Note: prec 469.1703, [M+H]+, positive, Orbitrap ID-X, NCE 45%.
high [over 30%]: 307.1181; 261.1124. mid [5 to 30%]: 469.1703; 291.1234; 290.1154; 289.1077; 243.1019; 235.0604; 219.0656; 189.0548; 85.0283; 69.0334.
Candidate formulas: C16H26F6N4O3S (+0.1 ppm), C22H28O11 (-0.3 ppm), C25H26FN2O4P (+3.4 ppm); 151 CHNOPSFCl formulas within 5 ppm. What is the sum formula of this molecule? C22H28O11. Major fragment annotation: 307.1181 C16H19O6+; 290.1154 C16H18O5+; 261.1124 C15H17O4+; 243.1019 C15H15O3+; 235.0604 C12H11O5+; 189.0548 C11H9O3+; 85.0283 C4H5O2+; 69.0334 C4H5O+. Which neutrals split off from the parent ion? C6H10O5 (an anhydrohexose) to 307.1181. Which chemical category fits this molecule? Organoheterocyclic compounds > Benzopyrans > 1-benzopyrans. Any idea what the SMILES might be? OC1C(CO)OC(OCc2cc(=O)c3c(OC)c4c(cc3o2)OC(C(C)(C)O)C4)C(O)C1O. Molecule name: Prim-O-glucosylcimifugin. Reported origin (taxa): Saposhnikovia divaricata.
